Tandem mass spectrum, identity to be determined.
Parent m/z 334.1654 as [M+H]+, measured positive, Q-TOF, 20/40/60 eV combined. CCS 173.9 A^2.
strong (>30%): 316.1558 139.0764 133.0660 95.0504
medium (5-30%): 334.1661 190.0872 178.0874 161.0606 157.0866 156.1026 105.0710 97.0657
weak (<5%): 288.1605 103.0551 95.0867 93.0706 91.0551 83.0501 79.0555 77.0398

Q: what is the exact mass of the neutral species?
333.1576
Precursor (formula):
C18H24NO5+
Major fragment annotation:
316.1558 C18H22NO4+; 190.0872 C11H12NO2+; 178.0874 C10H12NO2+; 161.0606 C10H9O2+; 139.0764 C8H11O2+; 133.0660 C9H9O+; 105.0710 C8H9+; 95.0504 C6H7O+
Ion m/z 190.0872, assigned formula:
C11H12NO2+
Which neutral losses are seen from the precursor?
H2O (water) to 316.1558
Characteristic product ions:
77.0398 = phenyl
Which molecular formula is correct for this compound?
C18H23NO5
How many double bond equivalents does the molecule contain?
8
Structural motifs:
carboxylic acid; amide; benzene ring
Assigned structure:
O=C(NCC(C(=O)O)C1CCOCC1)C1COc2ccccc2C1
